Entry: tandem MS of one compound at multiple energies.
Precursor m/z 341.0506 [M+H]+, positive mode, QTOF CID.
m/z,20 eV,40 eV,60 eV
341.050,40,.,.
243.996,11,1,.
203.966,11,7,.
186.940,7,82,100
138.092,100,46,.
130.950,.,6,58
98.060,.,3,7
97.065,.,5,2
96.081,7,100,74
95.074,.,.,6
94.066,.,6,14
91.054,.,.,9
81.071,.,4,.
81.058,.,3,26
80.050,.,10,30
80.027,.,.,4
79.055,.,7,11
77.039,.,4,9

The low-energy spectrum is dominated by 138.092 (C8H12NO+), the high-energy spectrum by 186.940 (C6H4BrO2+).
- Assign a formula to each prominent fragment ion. 243.996 C9H11BrNO2+, 203.966 C6H7BrNO2+, 186.940 C6H4BrO2+, 138.092 C8H12NO+, 130.950 C4H4Br+, 96.081 C6H10N+, 94.066 C6H8N+, 81.058 C5H7N+
- Elemental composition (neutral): C14H17BrN2O3
- Elucidated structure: Cc1cc(C(=O)NC(C)(C)c2c(C)noc2C)oc1Br
